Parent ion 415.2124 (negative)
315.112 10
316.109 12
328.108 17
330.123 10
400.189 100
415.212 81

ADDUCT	[M-H]-
FORMULA	C25H28N4O2
SMILES	c1cc(NC(=O)c2ccc(-c3ccncc3)c(C)c2)cc(N2CCN(C)CC2)c1OC
INSTRUMENT	Orbitrap ID-X, MSn scans merged into one pseudo-MS2
COLLISION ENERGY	stepped or merged NCE 20/30/40/60
